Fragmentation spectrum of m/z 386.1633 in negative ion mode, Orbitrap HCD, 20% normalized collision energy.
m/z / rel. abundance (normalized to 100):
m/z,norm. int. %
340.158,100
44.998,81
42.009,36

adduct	[M+HCOO]-
candidate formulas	C18H20FN5O (-0.3 ppm), C15H29F2NOS2 (-2.2 ppm), C14H29Cl2N3O2 (+4.1 ppm); 20 CHNOPSFCl formulas within 5 ppm
formula	C18H20FN5O
precursor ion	C19H21FN5O3-
smiles	c1ccc(CNc2nnnn2CCC)c(OCc2ccc(F)cc2)c1
name	N-{2-[(4-fluorobenzyl)oxy]benzyl}-1-propyl-1H-tetrazol-5-amine
